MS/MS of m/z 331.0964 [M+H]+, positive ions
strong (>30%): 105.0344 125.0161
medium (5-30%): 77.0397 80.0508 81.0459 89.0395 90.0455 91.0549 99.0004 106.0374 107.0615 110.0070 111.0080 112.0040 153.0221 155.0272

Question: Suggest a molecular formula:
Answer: C16H15ClN4O2
Question: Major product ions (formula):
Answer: 125.0161 C7H6Cl+; 105.0344 C7H5O+; 99.0004 C5H4Cl+; 89.0395 C7H5+; 81.0459 C4H5N2+
Question: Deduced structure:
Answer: COc1cccc(Cc2noc(C3(n4cccn4)CC3)n2)c1Cl
Question: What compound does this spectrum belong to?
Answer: 3-[(2-chloro-3-methoxyphenyl)methyl]-5-[1-(1H-pyrazol-1-yl)cyclopropyl]-1,2,4-oxadiazole
Question: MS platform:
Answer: Bruker timsTOF Pro 2
Question: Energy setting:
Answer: 60 eV
Question: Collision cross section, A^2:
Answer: 172.3
